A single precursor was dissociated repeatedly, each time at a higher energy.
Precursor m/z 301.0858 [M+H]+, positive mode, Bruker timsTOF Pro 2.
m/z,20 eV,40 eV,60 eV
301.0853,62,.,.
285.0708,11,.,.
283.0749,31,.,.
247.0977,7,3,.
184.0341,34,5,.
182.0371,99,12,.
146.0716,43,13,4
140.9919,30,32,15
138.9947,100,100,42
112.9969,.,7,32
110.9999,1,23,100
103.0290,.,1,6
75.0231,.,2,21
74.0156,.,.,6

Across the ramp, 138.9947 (C7H4ClO+) is the base peak at the low end and 110.9999 (C6H4Cl+) at the high end.
Fragments: 283.0749 C15H12ClN4+, 182.0371 C9H9ClNO+, 146.0716 C8H8N3+, 138.9947 C7H4ClO+, 110.9999 C6H4Cl+, 75.0231 C6H3+
Formula: C15H13ClN4O
Smiles: C(#N)c1ccc(NCCNC(=O)c2ccccc2Cl)nc1
